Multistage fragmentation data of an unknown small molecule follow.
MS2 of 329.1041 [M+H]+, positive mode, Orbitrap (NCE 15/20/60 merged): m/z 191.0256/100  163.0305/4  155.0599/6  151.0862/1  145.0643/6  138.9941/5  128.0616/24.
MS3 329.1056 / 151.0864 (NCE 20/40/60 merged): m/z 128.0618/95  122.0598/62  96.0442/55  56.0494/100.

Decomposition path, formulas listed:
C18H18ClN2O2+, minus C10H7ClO gives C8H11N2O+
What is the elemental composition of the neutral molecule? C18H17ClN2O2
In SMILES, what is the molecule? c1cc(Cl)ccc1-c1ccc(CNCCOc2ccccn2)o1
